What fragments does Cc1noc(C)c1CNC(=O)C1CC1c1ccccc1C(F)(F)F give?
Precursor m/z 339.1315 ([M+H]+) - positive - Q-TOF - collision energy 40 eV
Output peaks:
| m/z | rel. int. | ion |
|---|---|---|
| 68.050 | 76 | C4H6N+ |
| 98.061 | 35 | C5H8NO+ |
| 110.061 | 100 |  |
| 144.058 | 36 |  |
| 147.061 | 38 |  |
| 165.052 | 34 |  |
| 193.047 | 92 |  |
| 213.053 | 39 | C11H8F3O+ |
Ion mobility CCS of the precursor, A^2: 171.0
